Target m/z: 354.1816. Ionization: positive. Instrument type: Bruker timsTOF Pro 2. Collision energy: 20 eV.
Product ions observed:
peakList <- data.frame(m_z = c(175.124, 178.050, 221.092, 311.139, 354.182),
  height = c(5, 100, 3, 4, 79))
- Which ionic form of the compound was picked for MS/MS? [M+H]+
- exact_mass_neutral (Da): 353.1739
- Which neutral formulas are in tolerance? C20H23N3O3 (+1.1 ppm), C19H28ClNO3 (-4.1 ppm), C13H20FN9O2 (+5.4 ppm), C11H28N7O2PS (-5.5 ppm), C13H28N3O6P (+7.8 ppm); 46 CHNOPSFCl formulas within 10 ppm
- What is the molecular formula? C20H23N3O3
- Fragment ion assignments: 311.139 C18H19N2O3+, 178.050 C9H8NO3+, 175.124 C11H15N2+
- Proposed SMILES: C1CN(C(=O)c2cccc(OCC(N)=O)c2)CCN1c1cccc(C)c1
- Proper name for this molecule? 2-{3-[4-(3-methylphenyl)piperazine-1-carbonyl]phenoxy}acetamide
